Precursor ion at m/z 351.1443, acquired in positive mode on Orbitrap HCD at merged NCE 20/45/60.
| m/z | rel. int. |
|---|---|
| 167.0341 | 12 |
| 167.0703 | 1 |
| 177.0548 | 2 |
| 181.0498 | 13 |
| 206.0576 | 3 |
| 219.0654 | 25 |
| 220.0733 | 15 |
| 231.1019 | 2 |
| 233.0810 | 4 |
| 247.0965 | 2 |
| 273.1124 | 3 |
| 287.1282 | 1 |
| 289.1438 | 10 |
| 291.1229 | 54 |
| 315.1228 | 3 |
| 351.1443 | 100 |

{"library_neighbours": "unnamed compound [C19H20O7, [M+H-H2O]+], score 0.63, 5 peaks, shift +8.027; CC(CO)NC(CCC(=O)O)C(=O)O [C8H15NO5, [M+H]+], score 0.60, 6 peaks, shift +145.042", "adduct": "[M+H]+", "formula": "C18H22O7", "fragments": "291.1229 C16H19O5+; 289.1438 C17H21O4+; 233.0810 C13H13O4+; 220.0733 C12H12O4+; 219.0654 C12H11O4+", "class": "Organoheterocyclic compounds > Benzopyrans > 1-benzopyrans", "smiles": "COc1cc(OC)c2c(=O)cc(CC(O)CCCCC(=O)O)oc2c1"}
